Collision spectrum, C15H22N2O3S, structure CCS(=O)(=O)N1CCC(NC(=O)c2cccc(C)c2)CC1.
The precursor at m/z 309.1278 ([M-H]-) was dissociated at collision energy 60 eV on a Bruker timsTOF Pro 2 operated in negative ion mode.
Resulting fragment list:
strong (>30%): 63.9619 [O2S-] 79.9807 [H2NO2S-] 91.0556 [C7H7-]
medium (5-30%): 61.9686 78.9732 [HNO2S-] 108.0129 [C2H6NO2S-] 133.0640 147.0801 [C10H11O-] 160.0754 [C10H10NO-] 217.1379
weak (<5%): 133.0696
CCS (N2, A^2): 177.4
